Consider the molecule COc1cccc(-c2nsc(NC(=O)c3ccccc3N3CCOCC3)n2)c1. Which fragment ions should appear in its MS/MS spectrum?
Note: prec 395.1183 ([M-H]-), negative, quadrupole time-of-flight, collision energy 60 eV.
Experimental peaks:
67.0304 / 2%, 118.0667 / 3% <C8H8N->, 132.0451 / 4% <C8H6NO->, 144.0454 / 7% <C9H6NO->, 160.0520 / 14%, 168.0564 / 3%, 172.0512 / 4%, 182.0725 / 5%, 186.0670 / 15%, 200.0828 / 8%, 204.0786 / 2%, 230.0937 / 100%
Ion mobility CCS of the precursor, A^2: 199.6
